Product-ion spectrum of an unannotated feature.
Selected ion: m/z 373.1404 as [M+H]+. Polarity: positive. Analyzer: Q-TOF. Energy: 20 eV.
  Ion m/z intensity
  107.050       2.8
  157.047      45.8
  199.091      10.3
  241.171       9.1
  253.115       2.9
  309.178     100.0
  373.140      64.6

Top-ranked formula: C17H22F2N2O3S. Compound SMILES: CCCCn1c(S(=O)(=O)Cc2ccc(OC(F)F)cc2)nc(C)c1C.
